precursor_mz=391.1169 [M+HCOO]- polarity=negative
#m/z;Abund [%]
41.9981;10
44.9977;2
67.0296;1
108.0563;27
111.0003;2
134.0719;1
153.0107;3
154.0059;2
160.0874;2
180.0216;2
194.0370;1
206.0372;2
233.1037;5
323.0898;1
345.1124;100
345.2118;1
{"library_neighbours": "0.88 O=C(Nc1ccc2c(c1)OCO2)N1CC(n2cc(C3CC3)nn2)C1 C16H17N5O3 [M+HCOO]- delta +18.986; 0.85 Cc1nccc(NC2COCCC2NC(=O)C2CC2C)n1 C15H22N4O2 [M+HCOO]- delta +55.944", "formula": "C17H19ClN4O2", "fragments": "345.1124 C17H18ClN4O2-, 233.1037 C11H13N4O2-, 108.0563 C5H6N3-, 41.9981 CNO-", "smiles": "Cc1nccc(NC2COCCC2NC(=O)c2ccc(Cl)cc2)n1", "instrument": "Orbitrap ID-X", "collision_energy": "stepped or merged NCE 15/20/60"}
